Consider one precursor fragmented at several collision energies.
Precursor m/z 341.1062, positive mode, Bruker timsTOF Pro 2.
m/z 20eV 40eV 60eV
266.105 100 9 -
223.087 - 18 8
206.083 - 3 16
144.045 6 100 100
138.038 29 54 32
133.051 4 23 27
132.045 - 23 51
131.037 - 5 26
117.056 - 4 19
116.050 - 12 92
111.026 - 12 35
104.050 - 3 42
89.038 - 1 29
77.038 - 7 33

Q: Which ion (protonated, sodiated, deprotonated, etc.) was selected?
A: [M+H]+
Q: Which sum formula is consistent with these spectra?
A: C17H16N4O2S
Q: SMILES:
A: COc1cccc(-n2cc(C(=O)Nc3ccc(SC)cc3)nn2)c1
